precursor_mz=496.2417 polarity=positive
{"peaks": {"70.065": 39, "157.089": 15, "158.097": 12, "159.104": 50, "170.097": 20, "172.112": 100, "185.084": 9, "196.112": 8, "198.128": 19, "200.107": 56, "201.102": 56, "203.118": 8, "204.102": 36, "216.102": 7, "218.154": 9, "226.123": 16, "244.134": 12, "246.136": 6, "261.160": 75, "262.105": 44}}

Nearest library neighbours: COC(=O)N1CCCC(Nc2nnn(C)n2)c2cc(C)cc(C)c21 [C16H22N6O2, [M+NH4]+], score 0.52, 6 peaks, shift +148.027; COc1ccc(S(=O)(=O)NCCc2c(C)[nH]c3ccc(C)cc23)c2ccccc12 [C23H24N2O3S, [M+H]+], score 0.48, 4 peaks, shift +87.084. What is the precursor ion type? [M+H]+. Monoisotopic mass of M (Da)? 495.2345. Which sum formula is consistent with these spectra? C25H32F3N3O4. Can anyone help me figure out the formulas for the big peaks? 261.160 C15H21N2O2+; 201.102 C12H13N2O+; 200.107 C13H14NO+; 172.112 C12H14N+; 159.104 C11H13N+. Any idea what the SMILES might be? CC(Cc1cc2c(c(C(N)=O)c1)N(CCCO)CC2)NCCOc1ccccc1OCC(F)(F)F. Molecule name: Silodosin. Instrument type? Orbitrap ID-X. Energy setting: 60% (normalized).
